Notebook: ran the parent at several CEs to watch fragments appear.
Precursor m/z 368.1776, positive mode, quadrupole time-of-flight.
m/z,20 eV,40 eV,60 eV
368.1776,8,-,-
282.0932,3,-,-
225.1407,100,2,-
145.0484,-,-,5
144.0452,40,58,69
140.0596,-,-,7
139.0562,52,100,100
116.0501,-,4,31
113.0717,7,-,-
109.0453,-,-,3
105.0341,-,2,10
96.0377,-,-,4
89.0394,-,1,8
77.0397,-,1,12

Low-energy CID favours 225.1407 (C12H18FN2O+), whereas high-energy CID favours 139.0562 (C8H8FO+).
1. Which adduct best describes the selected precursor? [M+H]+
2. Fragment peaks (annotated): 225.1407 C12H18FN2O+, 139.0562 C8H8FO+
3. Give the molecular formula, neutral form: C21H22FN3O2
4. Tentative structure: [nH]1cc(C(=O)N2CCN(Cc3ccc(OC)c(F)c3)CC2)c2ccccc12
5. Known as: 3-{4-[(3-fluoro-4-methoxyphenyl)methyl]piperazine-1-carbonyl}-1H-indole
